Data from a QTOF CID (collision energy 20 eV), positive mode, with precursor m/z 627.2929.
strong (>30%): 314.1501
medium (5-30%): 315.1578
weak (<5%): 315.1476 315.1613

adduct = [2M+H]+
formula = C17H19N3O3
